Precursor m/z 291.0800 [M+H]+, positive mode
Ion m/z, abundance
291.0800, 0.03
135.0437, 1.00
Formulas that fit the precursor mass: C14H14N2O3S (+0.7 ppm), C14H11F5O (-1.0 ppm), C10H17ClF2O5 (-1.8 ppm), C8H20Cl2N4OS (-2.6 ppm), C11H18ClF3OS (+2.8 ppm); 28 CHNOPSFCl formulas within 5 ppm. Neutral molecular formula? C14H14N2O3S. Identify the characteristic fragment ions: 135.0437 = methylenedioxybenzyl or methoxybenzoyl. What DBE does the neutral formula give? 9. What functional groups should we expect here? amide, methoxy, benzene ring, thiazole. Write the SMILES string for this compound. COc1ccccc1C(=O)Nc1nc2c(s1)COCC2. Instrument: Orbitrap ID-X. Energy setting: NCE 30.
